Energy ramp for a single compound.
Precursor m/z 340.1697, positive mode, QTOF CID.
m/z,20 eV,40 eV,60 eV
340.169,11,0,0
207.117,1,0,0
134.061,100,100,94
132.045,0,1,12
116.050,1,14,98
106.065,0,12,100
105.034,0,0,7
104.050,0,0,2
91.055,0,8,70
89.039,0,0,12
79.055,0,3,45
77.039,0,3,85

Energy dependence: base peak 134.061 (C8H8NO+) at low CE -> 106.065 (C7H8N+) at high CE.
Adduct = [M+H]+
Fragments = 134.061 C8H8NO+; 132.045 C8H6NO+; 116.050 C8H6N+; 106.065 C7H8N+; 91.055 C7H7+; 89.039 C7H5+; 79.055 C6H7+; 77.039 C6H5+
Formula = C16H25N3O3S
Smiles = CCCS(=O)(=O)NC1CCN(C(=O)c2ccccc2NC)CC1
